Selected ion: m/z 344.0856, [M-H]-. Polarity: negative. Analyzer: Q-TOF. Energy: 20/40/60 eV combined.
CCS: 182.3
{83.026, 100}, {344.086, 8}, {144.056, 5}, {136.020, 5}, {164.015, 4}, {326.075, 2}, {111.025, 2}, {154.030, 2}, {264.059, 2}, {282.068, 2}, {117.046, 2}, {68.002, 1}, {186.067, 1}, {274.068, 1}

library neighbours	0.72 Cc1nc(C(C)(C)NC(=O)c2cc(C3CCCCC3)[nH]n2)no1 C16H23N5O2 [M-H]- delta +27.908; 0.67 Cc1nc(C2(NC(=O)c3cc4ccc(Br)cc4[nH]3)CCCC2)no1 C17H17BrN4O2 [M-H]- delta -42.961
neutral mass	345.0925
candidate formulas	C12H19N5O3S2 (-0.2 ppm), C17H13F2N3O3 (+1.1 ppm), C11H14F2N7O2P (+4.1 ppm); 85 CHNOPSFCl formulas within 10 ppm
formula	C17H13F2N3O3
precursor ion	C17H12F2N3O3-
groups	amide, phenol, benzene ring, aryl fluoride
name	5-fluoro-N-[(2-fluorophenyl)(5-methyl-1,2,4-oxadiazol-3-yl)methyl]-2-hydroxybenzamide
smiles	Cc1nc(C(NC(=O)c2cc(F)ccc2O)c2ccccc2F)no1
